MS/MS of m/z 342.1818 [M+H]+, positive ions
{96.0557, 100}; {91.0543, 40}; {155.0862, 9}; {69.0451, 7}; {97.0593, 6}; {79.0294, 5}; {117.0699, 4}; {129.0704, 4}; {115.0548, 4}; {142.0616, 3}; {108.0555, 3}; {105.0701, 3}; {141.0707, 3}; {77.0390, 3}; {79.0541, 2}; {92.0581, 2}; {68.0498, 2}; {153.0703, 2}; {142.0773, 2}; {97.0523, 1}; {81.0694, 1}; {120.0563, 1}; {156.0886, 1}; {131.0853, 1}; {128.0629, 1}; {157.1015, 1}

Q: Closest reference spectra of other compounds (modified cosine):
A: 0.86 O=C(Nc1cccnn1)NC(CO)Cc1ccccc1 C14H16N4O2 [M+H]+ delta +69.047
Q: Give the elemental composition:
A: C19H23N3O3
Q: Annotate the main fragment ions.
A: 155.0862 C12H11+; 96.0557 C4H6N3+; 91.0543 C7H7+; 79.0294 C4H3N2+; 69.0451 C3H5N2+
Q: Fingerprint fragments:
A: 91.0543 = benzyl/tropylium, 77.0390 = phenyl
Q: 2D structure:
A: O=C(O)Cn1ccc(NC(=O)CC2CCC(c3ccccc3)CC2)n1
Q: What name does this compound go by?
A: 2-{3-[2-(4-phenylcyclohexyl)acetamido]-1H-pyrazol-1-yl}acetic acid
Q: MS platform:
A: Bruker timsTOF Pro 2
Q: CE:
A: 60 eV
Q: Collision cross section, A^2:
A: 195.7
